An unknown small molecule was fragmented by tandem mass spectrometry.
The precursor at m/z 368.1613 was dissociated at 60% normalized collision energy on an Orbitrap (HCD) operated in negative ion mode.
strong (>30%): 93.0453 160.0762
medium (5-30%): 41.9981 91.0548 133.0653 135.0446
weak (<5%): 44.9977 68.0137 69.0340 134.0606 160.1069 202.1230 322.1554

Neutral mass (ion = [M+HCOO]-): 368.1613 - 44.9982 = 323.1631 Da.
Formula: C19H21N3O2, -0.9 ppm, RDBE 11 (one of 14 candidates at 5 ppm).
Interpreting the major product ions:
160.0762 C10H10NO-, loss of C10H12N2O3
133.0653 C9H9O-, loss of C11H13N3O3
93.0453 C5H5N2-, loss of C15H17NO4
91.0548 C7H7-, loss of C13H15N3O4
41.9981 CNO-, loss of C19H22N2O3; cyanate
Suggested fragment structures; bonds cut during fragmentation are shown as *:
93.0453 *Nc1ccncc1
91.0548 *c1ccc(C)cc1
Conclusion: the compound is c1(C(=O)N2CCCC(C(=O)Nc3ccncc3)C2)ccc(C)cc1, formula C19H21N3O2.
